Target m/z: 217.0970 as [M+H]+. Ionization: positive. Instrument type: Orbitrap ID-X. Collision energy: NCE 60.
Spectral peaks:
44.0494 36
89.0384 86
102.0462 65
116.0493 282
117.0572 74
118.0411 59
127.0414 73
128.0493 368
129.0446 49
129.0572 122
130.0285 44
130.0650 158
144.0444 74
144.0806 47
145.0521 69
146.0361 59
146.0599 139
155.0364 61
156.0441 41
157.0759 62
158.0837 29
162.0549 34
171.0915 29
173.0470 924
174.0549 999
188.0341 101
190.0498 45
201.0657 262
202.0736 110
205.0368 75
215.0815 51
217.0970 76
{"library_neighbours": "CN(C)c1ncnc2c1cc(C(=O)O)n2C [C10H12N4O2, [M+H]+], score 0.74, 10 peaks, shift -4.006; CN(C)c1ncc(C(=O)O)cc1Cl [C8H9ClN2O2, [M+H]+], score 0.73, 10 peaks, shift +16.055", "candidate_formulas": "C12H12N2O2 (-0.7 ppm), C9H16ClF3 (+2.1 ppm), C7H13ClN6 (+3.2 ppm)", "formula": "C12H12N2O2", "neutral_losses": "CH3 (a methyl radical) to 202.0736", "smiles": "C(=O)(O)c1cc(N(C)C)nc2ccccc12"}
